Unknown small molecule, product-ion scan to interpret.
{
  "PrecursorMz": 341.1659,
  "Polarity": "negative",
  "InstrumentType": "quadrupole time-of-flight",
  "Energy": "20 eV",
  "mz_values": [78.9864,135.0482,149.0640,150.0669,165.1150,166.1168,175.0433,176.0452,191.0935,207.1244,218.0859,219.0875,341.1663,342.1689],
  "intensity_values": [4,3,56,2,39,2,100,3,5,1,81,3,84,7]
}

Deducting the [M-H]- adduct from the precursor gives 341.1659 + 1.0073 = 342.1732 Da.
Of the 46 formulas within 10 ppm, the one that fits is C15H26N4O3S (+1.8 ppm, RDBE 5).
MS2 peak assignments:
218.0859 C9H16NO3S-, loss of C6H9N3
191.0935 C9H11N4O-, loss of C6H14O2S
175.0433 C7H11O3S-, loss of C8H14N4
165.1150 C8H13N4-, loss of C7H12O3S
149.0640 C6H13O2S-, loss of C9H12N4O
78.9864 CH3O2S-, loss of C14H22N4O
Suggested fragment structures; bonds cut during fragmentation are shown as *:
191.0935 *C(=O)N1CCn2c(nnc2C(C)C)C1
175.0433 *C(=O)CS(=O)(=O)CCC(C)C
165.1150 *N1CCn2c(nnc2C(C)C)C1
149.0640 *CS(=O)(=O)CCC(C)C
Output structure CC(C)CCS(=O)(=O)CC(=O)N1CCn2c(nnc2C(C)C)C1, formula C15H26N4O3S.
